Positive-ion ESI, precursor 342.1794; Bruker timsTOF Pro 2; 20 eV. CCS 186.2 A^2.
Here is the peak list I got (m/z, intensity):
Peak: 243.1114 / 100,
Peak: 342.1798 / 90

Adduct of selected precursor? [M+H]+. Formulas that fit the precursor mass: C12H28N3O6P (+1.6 ppm), C17H22F3N3O (+1.8 ppm), C14H29ClFN3OS (+5.1 ppm), C12H25F2N5O2S (+7.1 ppm); 38 CHNOPSFCl formulas within 10 ppm. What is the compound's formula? C17H22F3N3O. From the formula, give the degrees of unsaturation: 7. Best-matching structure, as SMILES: C1CN(CCC(=O)NC2CC2)CCN1c1cccc(C(F)(F)F)c1.
